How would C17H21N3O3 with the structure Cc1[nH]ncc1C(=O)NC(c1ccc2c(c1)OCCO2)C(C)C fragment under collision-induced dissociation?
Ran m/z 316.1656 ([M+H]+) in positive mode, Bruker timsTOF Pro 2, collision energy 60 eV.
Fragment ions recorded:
> 77.0400		11 [C6H5+]
> 83.0612		14 [C4H7N2+]
> 91.0551		15 [C7H7+]
> 105.0346		12 [C7H5O+]
> 109.0405		14 [C5H5N2O+]
> 121.0654		12 [C8H9O+]
> 123.0452		25 [C7H7O2+]
> 149.0603		100 [C9H9O2+]
CCS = 187.6
